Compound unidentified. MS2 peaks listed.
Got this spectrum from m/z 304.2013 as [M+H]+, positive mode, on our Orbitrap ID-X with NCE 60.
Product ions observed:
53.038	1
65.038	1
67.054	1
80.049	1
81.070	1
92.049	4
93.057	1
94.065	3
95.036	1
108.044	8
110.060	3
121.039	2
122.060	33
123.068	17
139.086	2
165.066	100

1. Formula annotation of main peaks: 165.066 C8H9N2O2+; 123.068 C7H9NO+; 122.060 C7H8NO+
2. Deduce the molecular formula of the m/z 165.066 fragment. C8H9N2O2+
3. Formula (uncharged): C17H25N3O2
4. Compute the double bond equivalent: 7
5. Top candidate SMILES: c1nccc(OC)c1CNC(=O)NC1CC1C1CCCCC1
